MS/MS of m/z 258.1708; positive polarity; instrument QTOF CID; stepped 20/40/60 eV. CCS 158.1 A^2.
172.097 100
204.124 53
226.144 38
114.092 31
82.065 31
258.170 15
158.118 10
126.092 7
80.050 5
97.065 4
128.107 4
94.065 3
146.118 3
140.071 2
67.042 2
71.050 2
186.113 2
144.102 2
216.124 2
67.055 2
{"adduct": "[M+H]+", "candidate_formulas": "C14H19N5 (-2.0 ppm), C13H23NO4 (+3.2 ppm), C11H20FN5O (-6.5 ppm), C14H24FNS (+8.5 ppm), C13H24ClN3 (-9.1 ppm)", "formula": "C13H23NO4", "fragments": "226.144 C12H20NO3+, 204.124 C9H18NO4+, 172.097 C8H14NO3+, 158.118 C8H16NO2+, 126.092 C7H12NO+, 114.092 C6H12NO+, 82.065 C5H8N+, 80.050 C5H6N+", "rdbe": "3", "groups": "amide, methoxy, pyrrolidine", "smiles": "C1C(OC)CC(COC)N1C(=O)COCC1CC1"}
